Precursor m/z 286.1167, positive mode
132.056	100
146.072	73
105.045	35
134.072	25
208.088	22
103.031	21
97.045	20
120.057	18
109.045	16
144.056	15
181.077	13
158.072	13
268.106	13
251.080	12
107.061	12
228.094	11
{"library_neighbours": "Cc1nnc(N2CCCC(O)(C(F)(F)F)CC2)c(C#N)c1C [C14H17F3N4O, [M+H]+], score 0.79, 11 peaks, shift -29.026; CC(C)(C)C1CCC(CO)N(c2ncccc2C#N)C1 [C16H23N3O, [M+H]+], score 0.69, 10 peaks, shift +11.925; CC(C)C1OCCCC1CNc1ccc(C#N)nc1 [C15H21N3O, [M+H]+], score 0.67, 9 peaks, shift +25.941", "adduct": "[M+H]+", "formula": "C13H14F3N3O", "precursor_ion": "C13H15F3N3O+", "groups": "alcohol, nitrile, pyridine, trifluoromethyl", "smiles": "C1CC(O)(C(F)(F)F)CCCN1c1ncccc1C#N", "instrument": "Bruker timsTOF Pro 2", "collision_energy": "40 eV", "ccs": "158.2"}
